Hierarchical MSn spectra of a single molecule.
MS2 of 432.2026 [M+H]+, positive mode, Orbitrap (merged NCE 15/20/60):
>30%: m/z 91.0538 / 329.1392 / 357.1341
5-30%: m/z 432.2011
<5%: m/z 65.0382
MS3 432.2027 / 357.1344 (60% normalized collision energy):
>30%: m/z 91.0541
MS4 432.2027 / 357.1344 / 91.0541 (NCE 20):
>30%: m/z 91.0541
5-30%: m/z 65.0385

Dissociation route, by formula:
C24H26N5O3+, minus C3H9NO gives C21H17N4O2+, minus C14H10N4O2 gives C7H7+
Formula	C24H25N5O3
Smiles	COCCNC(=O)Cc1c(C)n(Cc2ccccc2)c2nc(-c3ccccc3)nn2c1=O
Name	2-{4-BENZYL-5-METHYL-7-OXO-2-PHENYL-4H,7H-[1,2,4]TRIAZOLO[1,5-A]PYRIMIDIN-6-YL}-N-(2-METHOXYETHYL)ACETAMIDE
